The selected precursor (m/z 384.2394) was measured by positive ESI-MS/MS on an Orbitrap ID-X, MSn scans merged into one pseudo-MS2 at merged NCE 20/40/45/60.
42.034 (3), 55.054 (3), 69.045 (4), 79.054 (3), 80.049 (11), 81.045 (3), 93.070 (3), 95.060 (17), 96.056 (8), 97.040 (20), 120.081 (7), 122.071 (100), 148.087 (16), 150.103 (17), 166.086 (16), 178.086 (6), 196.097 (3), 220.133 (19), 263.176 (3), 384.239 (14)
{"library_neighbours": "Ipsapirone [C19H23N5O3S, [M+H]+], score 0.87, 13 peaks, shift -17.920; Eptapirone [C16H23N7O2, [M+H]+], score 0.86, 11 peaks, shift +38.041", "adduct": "[M+H]+", "candidate_formulas": "C21H29N5O2 (0.0 ppm), C13H31ClFN9O (-0.8 ppm), C16H29F4N5O (+3.4 ppm); 17 CHNOPSFCl formulas within 5 ppm", "formula": "C21H29N5O2", "fragments": "220.133 C13H18NO2+, 166.086 C9H12NO2+, 150.103 C8H12N3+, 148.087 C8H10N3+, 122.071 C6H8N3+, 96.056 C4H6N3+, 95.060 C5H7N2+, 80.049 C5H6N+", "class": "Piperazines", "groups": "imide, tertiary amine, piperazine, pyrimidine", "smiles": "O=C1C2C3CCC(C3)C2C(=O)N1CCCCN1CCN(c2ncccn2)CC1", "name": "Tandospirone"}
